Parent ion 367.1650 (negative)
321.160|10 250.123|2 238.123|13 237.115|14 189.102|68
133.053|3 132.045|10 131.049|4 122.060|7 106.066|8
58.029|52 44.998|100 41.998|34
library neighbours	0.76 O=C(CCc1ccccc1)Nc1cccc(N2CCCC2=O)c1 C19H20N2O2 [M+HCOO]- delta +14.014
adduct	[M+HCOO]-
candidate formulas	C14H27ClN2O4 (+2.7 ppm), C10H20F2N8O2 (-2.9 ppm), C18H21F3N2 (+3.5 ppm), C20H22N2O2 (-4.1 ppm); 16 CHNOPSFCl formulas within 5 ppm
formula	C20H22N2O2
fragments	238.123 C16H16NO-; 189.102 C11H13N2O-; 132.045 C8H6NO-; 58.029 C2H4NO-; 41.998 CNO-
smiles	O=C(CCc1ccccc1)Nc1ccc(CC(=O)NC2CC2)cc1
instrument	Orbitrap ID-X
collision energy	NCE 60%
